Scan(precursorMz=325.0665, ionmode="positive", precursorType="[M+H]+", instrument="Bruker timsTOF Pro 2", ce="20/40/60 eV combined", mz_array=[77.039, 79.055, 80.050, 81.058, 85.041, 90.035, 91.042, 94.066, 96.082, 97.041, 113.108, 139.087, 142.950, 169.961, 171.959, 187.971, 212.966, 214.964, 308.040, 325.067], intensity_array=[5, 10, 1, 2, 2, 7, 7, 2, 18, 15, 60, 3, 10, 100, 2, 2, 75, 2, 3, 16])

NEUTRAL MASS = 324.0586
PRECURSOR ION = C13H18BrN4O+
FRAGMENTS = 212.966 C7H6BrN2O+; 169.961 C6H5BrN+; 113.108 C6H13N2+; 97.041 C4H5N2O+; 96.082 C6H10N+; 91.042 C6H5N+; 90.035 C6H4N+; 79.055 C6H7+
FORMULA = C13H17BrN4O
RDBE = 7
GROUPS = primary amine, urea, pyridine, pyrrolidine, aryl bromide
SMILES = NC12CCC1CN(C(=O)NCc1ccc(Br)cn1)C2
